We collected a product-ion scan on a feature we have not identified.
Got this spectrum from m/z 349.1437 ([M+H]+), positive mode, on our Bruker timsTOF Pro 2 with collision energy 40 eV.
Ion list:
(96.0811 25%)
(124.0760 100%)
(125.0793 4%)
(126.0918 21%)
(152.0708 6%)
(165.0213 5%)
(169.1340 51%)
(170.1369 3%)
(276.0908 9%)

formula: C17H21ClN4O2
groups: amide, tertiary amine, nitrile, benzene ring, piperidine, aryl chloride
smiles: Clc1cc(NC(=O)CN2CCCC(C(=O)N(C)C)C2)ccc1C#N
